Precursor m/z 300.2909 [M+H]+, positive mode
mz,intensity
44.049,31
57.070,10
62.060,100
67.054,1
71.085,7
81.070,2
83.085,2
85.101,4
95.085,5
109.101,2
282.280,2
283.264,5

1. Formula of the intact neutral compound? C18H37NO2
2. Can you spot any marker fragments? 57.070 = butyl cation
3. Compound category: Carboximidic acids
4. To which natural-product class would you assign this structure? Fatty acids; Fatty amides; N-acyl ethanolamines (endocannabinoids)
5. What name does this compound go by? Palmitoylethanolamide
6. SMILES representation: CCCCCCCCCCCCCCCC(=O)NCCO
7. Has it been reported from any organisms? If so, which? Caenorhabditis elegans
8. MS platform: Orbitrap ID-X
9. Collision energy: 30% (normalized)
